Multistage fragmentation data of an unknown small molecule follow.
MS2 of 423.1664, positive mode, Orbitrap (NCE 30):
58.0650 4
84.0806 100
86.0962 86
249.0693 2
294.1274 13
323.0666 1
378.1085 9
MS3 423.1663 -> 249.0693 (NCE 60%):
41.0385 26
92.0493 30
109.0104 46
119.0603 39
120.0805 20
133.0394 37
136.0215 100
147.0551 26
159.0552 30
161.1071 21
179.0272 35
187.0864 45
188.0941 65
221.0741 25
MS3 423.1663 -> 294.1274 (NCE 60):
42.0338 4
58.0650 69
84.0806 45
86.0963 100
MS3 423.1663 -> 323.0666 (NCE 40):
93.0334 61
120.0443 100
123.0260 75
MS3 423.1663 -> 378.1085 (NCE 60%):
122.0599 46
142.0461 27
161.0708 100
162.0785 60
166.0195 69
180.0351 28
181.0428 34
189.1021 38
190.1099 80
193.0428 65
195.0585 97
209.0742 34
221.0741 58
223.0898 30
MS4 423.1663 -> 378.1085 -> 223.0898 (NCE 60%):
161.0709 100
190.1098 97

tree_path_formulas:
C20H25F2N4O2S+ -(C8H12F2N2)-> C12H13N2O2S+
C20H25F2N4O2S+ -(C6H5F2N)-> C14H20N3O2S+
C20H25F2N4O2S+ -(C2H7N)-> C18H18F2N3O2S+ -(C7H3F2NO)-> C11H15N2OS+
1. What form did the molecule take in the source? [M+H]+
2. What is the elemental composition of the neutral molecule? C20H24F2N4O2S
3. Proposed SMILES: c1(SCC(=O)Nc2ccc(F)cc2F)nc(=O)n(CCCN(C)C)c2c1CCC2
